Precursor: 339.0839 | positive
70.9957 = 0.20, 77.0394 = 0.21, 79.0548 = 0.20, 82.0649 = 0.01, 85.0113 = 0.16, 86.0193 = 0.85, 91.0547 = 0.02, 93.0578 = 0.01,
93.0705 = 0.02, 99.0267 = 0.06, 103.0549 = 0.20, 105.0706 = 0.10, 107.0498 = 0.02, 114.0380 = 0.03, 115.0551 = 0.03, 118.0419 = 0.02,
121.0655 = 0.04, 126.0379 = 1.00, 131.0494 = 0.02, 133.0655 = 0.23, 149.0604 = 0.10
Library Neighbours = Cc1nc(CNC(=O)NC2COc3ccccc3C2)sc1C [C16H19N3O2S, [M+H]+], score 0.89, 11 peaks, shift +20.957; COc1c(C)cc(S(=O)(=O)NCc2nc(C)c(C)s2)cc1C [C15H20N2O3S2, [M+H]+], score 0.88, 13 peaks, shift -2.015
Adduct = [M+H]+
Formula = C15H18N2O3S2
Fragments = 133.0655 C9H9O+, 126.0379 C6H8NS+, 121.0655 C8H9O+, 114.0380 C5H8NS+, 105.0706 C8H9+, 103.0549 C8H7+, 79.0548 C6H7+, 77.0394 C6H5+
Groups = sulfonamide; benzene ring; thiazole
Smiles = Cc1nc(CNS(=O)(=O)c2ccc3c(c2)CC(C)O3)sc1C
Instrument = Bruker timsTOF Pro 2
Collision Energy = 60 eV
Ccs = 180.4
